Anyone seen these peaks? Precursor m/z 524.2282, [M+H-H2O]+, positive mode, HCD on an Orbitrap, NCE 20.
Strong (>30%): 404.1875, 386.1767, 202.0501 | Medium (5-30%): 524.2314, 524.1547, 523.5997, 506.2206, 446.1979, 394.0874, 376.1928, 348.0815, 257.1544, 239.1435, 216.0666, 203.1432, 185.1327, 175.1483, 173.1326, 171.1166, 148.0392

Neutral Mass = 541.2312
Precursor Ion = C29H34NO8+
Fragments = 404.1875 C25H26NO4+; 386.1767 C25H24NO3+; 202.0501 C11H8NO3+
Formula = C29H35NO9
Rdbe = 13
Class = Steroid lactones
Groups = ester; alcohol; pyridine
Smiles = C(C)(=O)OC1CCC2(C)C(CC(O)C3(C)Oc4cc(-c5cccnc5)oc(=O)c4C(O)C23)C1(C)COC(C)=O
Name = 7-deacetylpyripyropene A
Main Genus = Aspergillus
